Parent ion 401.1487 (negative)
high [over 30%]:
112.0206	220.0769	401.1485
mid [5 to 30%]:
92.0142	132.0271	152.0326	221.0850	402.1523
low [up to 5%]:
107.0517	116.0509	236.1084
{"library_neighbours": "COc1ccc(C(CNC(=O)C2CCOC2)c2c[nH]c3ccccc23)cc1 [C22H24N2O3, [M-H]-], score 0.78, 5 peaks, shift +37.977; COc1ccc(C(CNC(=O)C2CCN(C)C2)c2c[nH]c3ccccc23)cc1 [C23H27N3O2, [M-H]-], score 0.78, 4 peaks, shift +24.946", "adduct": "[M-H]-", "candidate_formulas": "C22H21F3N2O2 (+1.2 ppm), C18H30Cl2F2O3 (+4.9 ppm), C11H21F3N8O5 (-6.8 ppm), C18H26O10 (+8.4 ppm); 137 CHNOPSFCl formulas within 10 ppm", "formula": "C22H21F3N2O2", "precursor_ion": "C22H20F3N2O2-", "smiles": "C(CNC(=O)C1CC1C(F)(F)F)(c1ccc(OC)cc1)c1c[nH]c2ccccc12", "instrument": "Bruker timsTOF Pro 2", "collision_energy": "20/40/60 eV combined", "ccs": "198.6"}
